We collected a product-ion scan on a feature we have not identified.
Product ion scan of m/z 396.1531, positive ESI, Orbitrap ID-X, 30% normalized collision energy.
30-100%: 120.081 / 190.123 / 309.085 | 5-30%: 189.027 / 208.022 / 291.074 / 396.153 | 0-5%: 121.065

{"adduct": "[M+H]+", "formula": "C19H20F3N3O3", "groups": "amide, tertiary amine, benzene ring, pyridine, morpholine, trifluoromethyl", "smiles": "c1cccc(C(CN2CCOCC2)NC(=O)c2cc(C(F)(F)F)c[nH]c2=O)c1"}
